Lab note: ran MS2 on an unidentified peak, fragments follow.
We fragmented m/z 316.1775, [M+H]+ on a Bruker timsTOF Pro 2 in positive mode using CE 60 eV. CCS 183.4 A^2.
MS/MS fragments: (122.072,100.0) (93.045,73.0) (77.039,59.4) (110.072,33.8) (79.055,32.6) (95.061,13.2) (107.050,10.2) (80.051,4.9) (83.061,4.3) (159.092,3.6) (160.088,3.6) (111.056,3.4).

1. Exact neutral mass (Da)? 315.1695
2. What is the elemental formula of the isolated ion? C16H22N5O2+
3. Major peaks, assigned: 122.072 C6H8N3+, 110.072 C5H8N3+, 93.045 C5H5N2+, 79.055 C6H7+, 77.039 C6H5+
4. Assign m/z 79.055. C6H7+
5. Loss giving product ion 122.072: C10H14N2O2
6. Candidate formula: C16H21N5O2
7. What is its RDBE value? 9
8. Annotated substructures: alcohol, aniline nitrogen, pyrimidine
9. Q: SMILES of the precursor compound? c1(C)cnc(NCC2CC(c3nc(C4CC4)no3)CC2O)nc1
